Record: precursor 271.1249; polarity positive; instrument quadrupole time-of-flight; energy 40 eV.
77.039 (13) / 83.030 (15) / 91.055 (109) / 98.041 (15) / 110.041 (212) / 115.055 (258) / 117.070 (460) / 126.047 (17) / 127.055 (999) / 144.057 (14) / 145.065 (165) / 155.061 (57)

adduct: [M+H]+
formula: C16H15FN2O
precursor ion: C16H16FN2O+
fragments: 155.061 C10H7N2+; 145.065 C10H9O+; 127.055 C10H7+; 117.070 C9H9+; 110.041 C6H5FN+
smiles: O=C(NCc1ncccc1F)C1CC1c1ccccc1
